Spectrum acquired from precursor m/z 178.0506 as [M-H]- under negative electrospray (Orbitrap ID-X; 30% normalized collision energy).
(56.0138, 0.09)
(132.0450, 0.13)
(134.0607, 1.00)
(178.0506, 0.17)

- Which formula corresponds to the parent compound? C9H9NO3
- Determine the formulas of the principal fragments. 134.0607 C8H8NO-, 132.0450 C8H6NO-, 56.0138 C2H2NO-
- From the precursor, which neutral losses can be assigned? CO2 (carbon dioxide) to 134.0607; CH2O2 (formic acid (or H2O + CO)) to 132.0450
- Natural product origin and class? Amino acids and Peptides; Small peptides
- Best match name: Hippuric acid
- Annotation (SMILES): O=C(O)CNC(=O)c1ccccc1
